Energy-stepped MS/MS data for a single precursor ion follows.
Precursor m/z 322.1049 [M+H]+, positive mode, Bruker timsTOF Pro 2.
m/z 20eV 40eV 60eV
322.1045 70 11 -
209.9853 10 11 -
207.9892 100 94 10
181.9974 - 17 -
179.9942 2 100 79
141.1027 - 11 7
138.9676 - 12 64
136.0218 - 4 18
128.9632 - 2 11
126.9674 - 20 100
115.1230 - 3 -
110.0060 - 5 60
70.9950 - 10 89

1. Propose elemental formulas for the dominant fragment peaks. 207.9892 C9H6NOS2+; 181.9974 C7H6N2S2+; 179.9942 C8H6NS2+; 141.1027 C7H13N2O+; 110.0060 C5H4NS+
2. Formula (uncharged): C15H19N3OS2
3. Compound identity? 2,4-dimethyl-1-[4-methyl-2-(thiophen-3-yl)-1,3-thiazole-5-carbonyl]piperazine
4. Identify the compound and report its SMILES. Cc1nc(-c2ccsc2)sc1C(=O)N1CCN(C)CC1C
